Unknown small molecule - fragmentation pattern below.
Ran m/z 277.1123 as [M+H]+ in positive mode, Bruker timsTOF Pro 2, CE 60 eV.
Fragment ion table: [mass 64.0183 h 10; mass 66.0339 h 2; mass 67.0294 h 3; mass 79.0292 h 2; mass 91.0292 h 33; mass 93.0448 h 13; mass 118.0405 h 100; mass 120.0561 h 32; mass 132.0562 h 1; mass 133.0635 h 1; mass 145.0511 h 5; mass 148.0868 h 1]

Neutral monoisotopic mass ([M+H]+): 277.1123 - 1.0073 = 276.1050 Da
formula_candidates=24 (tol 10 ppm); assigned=C13H16N4OS; error=+2.0 ppm; rdbe=8
Fragment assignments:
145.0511 C7H5N4+, loss of C6H12OS
120.0561 C6H6N3+, loss of C7H11NOS
118.0405 C6H4N3+, loss of C7H13NOS
64.0183 C4H2N+, loss of C9H15N3OS
Structural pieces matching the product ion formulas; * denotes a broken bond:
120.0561 *c1nccn2ccnc12
118.0405 *c1nccn2ccnc12
Correct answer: CC1CN(C(=O)c2nccn3ccnc23)CC(C)S1 with formula C13H16N4OS
Isomers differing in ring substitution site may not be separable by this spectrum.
